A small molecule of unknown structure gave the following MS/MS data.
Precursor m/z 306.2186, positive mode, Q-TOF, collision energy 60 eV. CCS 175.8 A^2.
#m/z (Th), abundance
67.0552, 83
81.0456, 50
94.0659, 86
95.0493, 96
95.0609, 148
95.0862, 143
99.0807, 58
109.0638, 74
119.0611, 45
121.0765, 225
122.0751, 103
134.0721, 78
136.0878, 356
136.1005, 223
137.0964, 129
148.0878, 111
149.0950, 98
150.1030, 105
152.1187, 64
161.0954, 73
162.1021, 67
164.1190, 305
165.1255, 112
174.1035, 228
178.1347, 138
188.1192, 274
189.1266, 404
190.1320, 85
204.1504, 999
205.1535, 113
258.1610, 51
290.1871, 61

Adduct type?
[M+H]+
Determine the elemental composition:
C17H27N3O2
Can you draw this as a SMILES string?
COC(=O)C1CCN(c2ccnc(C(C)(C)C)n2)C1C(C)C
